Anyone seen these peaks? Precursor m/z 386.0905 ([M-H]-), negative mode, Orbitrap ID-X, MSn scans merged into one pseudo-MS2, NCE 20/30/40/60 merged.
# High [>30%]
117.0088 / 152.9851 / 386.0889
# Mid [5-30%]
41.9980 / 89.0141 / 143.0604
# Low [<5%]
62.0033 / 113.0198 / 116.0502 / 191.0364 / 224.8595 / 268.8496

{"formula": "C19H18ClN3O4", "fragments": "152.9851 C6H2ClN2O-; 117.0088 C6HN2O-; 89.0141 C5HN2-", "diagnostic_ions": "41.9980 = cyanate", "rdbe": "12", "groups": "carbamate; benzene ring; pyridine; piperidine; aryl chloride", "smiles": "O=C1Nc2nc(Cl)ccc2C2(CCN(C(=O)OCc3ccccc3)CC2)O1"}
